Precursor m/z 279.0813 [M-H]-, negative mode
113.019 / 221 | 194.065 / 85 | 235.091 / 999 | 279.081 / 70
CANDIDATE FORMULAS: C13H16N2O3S (+1.5 ppm), C13H14ClFN4 (-1.9 ppm), C9H15F2N4O2P (-5.3 ppm), C15H14F2O3 (-9.0 ppm); 33 CHNOPSFCl formulas within 10 ppm
FORMULA: C13H16N2O3S
PRECURSOR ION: C13H15N2O3S-
FRAGMENTS: 235.091 C12H15N2OS-, 113.019 C4H5N2S-
GROUPS: carboxylic acid, amide, thiazole
SMILES: O=C(O)c1csc(CNC(=O)C2CC3CCC2C3)n1
INSTRUMENT: Bruker timsTOF Pro 2
COLLISION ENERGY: 20 eV
CCS: 175.4
